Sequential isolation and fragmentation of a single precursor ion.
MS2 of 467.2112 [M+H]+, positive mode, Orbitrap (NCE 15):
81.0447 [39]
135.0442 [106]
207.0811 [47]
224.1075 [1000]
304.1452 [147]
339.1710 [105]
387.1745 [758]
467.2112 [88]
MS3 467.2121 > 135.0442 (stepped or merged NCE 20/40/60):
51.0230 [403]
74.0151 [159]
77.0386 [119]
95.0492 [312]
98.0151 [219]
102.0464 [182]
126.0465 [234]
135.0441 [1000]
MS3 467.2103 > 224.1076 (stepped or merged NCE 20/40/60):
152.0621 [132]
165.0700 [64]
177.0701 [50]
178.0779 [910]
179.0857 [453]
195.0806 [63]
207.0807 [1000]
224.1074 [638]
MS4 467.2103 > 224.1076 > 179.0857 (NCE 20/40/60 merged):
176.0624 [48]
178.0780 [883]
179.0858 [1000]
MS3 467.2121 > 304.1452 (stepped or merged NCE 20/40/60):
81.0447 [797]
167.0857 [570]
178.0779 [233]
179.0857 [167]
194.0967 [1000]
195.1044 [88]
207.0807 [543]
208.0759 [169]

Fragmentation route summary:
C25H31N4O3S+ -(C10H17N3O2S)-> C15H14NO+ -(CH3NO)-> C14H11+
C25H31N4O3S+ -(C6H13NO2S)-> C19H18N3O+
Which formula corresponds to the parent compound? C25H30N4O3S
State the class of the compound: Organic acids and derivatives > Carboxylic acids and derivatives > Amino acids, peptides, and analogues
Resolved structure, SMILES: COC(=O)C(CCSC)NC(=O)c1ccc(CNCc2cnc[nH]2)cc1-c1ccccc1C
